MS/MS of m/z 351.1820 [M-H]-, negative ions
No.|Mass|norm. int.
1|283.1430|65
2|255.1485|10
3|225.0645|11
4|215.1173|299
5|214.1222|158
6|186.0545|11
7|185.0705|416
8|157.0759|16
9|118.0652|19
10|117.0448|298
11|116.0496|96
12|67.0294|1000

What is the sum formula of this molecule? C20H24N4O2. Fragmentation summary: 283.1430 C17H19N2O2-; 185.0705 C11H9N2O-; 116.0496 C8H6N-; 67.0294 C3H3N2-. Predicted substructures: amide; benzene ring; pyrazole. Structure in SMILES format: Cc1oc(-c2ccc(NC(=O)CC(C)(C)C)cc2)nc1Cn1cccn1. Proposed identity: 3,3-DIMETHYL-N-(4-{5-METHYL-4-[(1H-PYRAZOL-1-YL)METHYL]-1,3-OXAZOL-2-YL}PHENYL)BUTANAMIDE. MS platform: Orbitrap ID-X. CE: NCE 60.
